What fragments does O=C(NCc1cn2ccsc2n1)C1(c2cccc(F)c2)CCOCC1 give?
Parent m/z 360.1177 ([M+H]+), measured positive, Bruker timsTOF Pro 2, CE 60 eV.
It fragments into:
abundant [above 30% of base peak]	109.045 [C7H6F+]; 111.002; 137.017 [C6H5N2S+]
less abundant [5-30%]	103.055 [C8H7+]; 121.045 [C8H6F+]; 123.061 [C8H8F+]; 134.053 [C9H7F+]; 135.061 [C9H8F+]; 146.053 [C10H7F+]; 149.077 [C10H10F+]
low abundance [below 5%]	101.040; 110.007; 115.055; 129.071; 133.045 [C9H6F+]; 161.077 [C11H10F+]
CCS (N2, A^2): 183.5
